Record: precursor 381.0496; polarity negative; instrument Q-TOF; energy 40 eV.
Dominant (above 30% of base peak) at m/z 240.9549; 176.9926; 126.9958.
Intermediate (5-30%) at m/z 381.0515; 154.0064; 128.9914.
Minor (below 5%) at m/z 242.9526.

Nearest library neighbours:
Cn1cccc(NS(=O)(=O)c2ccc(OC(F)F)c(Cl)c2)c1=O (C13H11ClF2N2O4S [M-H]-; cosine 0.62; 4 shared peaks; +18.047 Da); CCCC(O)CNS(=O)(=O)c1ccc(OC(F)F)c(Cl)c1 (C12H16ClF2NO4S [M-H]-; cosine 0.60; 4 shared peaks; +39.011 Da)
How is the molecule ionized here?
[M-H]-
Formula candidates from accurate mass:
C14H17ClF2N2O4S (+0.8 ppm), C10H22Cl2FN4O2PS (+1.7 ppm), C28H11Cl (+5.1 ppm), C12H20Cl2F3N2O2P (-6.0 ppm); 206 CHNOPSFCl formulas within 10 ppm
Provide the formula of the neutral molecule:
C14H17ClF2N2O4S
Annotate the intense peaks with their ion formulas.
240.9549 C7H4ClF2O3S-; 176.9926 C7H4ClF2O-; 126.9958 C6H4ClO-
Compound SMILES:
O=C(CNS(=O)(=O)c1ccc(OC(F)F)c(Cl)c1)N1CCCCC1
